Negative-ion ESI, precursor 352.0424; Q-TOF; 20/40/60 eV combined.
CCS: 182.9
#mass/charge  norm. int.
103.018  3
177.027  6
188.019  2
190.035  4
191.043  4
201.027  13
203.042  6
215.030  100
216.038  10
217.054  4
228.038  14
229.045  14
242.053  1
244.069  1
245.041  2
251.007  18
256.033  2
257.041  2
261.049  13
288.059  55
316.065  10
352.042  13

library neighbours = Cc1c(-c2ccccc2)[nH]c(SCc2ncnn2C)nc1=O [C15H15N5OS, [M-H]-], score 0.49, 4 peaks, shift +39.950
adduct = [M-H]-
candidate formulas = C14H10ClF2N5O2 (+1.6 ppm), C13H15Cl2F2N3O2 (-3.6 ppm), C14H13ClFN5OS (-4.7 ppm), C17H9ClFN5O (+4.8 ppm); 122 CHNOPSFCl formulas within 10 ppm
formula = C14H10ClF2N5O2
smiles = n1c(C(Cl)=Cc2cn(CC(=O)OC)nn2)[nH]c2cc(F)c(F)cc12
